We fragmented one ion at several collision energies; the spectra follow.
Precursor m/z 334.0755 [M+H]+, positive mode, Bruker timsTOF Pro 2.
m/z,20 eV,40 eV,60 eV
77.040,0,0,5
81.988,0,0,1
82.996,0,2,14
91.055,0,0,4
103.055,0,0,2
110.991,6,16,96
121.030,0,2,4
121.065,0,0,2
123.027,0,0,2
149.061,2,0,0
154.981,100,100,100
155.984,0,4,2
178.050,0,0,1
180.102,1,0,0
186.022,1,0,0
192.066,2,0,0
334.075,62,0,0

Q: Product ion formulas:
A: 154.981 C6H3O3S+, 110.991 C5H3OS+, 82.996 C4H3S+
Q: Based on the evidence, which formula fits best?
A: C16H15NO5S
Q: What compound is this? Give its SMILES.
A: c1cc(C(=O)N(C)CC2COc3ccccc3O2)sc1C(=O)O
